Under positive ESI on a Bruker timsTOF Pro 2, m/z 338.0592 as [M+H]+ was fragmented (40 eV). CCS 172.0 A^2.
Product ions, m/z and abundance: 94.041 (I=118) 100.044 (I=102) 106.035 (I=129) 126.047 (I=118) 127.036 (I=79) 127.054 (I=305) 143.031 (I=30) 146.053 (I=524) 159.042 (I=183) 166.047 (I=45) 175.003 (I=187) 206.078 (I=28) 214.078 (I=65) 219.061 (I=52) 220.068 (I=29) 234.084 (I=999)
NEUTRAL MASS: 337.0508
PRECURSOR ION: C12H12F4N3O2S+
FRAGMENTS: 146.053 C5H6F2N3+
FORMULA: C12H11F4N3O2S
GROUPS: sulfonamide; benzene ring; pyrazole; aryl fluoride
NAME: N-[3-(difluoromethyl)-1-methyl-1H-pyrazol-4-yl]-2,5-difluoro-4-methylbenzene-1-sulfonamide
SMILES: Cc1cc(F)c(S(=O)(=O)Nc2cn(C)nc2C(F)F)cc1F
